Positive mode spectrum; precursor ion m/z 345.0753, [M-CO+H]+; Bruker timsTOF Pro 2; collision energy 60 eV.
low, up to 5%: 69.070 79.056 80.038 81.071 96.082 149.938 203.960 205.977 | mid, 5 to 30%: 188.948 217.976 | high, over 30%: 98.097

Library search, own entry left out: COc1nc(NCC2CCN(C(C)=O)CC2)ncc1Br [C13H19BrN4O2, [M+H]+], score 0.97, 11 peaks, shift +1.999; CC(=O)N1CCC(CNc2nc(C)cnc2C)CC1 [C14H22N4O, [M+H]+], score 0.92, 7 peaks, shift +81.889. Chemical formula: C16H18Cl2N2O4. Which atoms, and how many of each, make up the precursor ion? C15H19Cl2N2O3+. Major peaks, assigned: 98.097 C6H12N+. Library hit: 2-(1-{2-[(3,4-dichlorophenyl)formamido]acetyl}piperidin-4-yl)acetic acid. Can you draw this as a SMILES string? O=C(O)CC1CCN(C(=O)CNC(=O)c2ccc(Cl)c(Cl)c2)CC1.
